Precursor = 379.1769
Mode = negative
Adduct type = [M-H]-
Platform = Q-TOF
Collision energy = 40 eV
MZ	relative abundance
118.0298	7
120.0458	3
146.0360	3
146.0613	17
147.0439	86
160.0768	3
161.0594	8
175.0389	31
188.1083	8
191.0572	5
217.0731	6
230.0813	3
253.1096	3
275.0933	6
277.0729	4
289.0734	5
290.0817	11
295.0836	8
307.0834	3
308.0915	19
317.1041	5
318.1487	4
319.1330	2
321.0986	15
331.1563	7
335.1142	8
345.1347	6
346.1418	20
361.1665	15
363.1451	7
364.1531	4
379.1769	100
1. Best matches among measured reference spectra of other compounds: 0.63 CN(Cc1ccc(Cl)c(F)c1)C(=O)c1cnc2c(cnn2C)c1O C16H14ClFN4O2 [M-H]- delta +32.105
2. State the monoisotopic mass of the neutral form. 380.1848
3. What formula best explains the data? C21H24N4O3
4. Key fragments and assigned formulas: 346.1418 C20H18N4O2-, 308.0915 C16H12N4O3-, 147.0439 C9H7O2-
5. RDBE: 12
6. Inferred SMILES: COc1ccc(C2CCCCCN2C(=O)c2cnc3c(cnn3C)c2O)cc1
